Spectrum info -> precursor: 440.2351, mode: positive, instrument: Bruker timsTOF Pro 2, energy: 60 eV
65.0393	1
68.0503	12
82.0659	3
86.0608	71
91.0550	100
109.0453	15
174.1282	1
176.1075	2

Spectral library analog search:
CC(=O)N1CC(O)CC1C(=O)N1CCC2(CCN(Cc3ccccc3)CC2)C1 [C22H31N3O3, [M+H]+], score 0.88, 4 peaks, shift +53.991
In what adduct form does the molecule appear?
[M+H]+
What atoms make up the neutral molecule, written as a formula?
C25H30FN3O3
Can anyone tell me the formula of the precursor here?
C25H31FN3O3+
Any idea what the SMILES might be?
CC1CC(NC(=O)C2CC(O)CN2C(=O)Cc2ccccc2F)CN1Cc1ccccc1
Compound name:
N-(1-benzyl-5-methylpyrrolidin-3-yl)-1-[2-(2-fluorophenyl)acetyl]-4-hydroxypyrrolidine-2-carboxamide
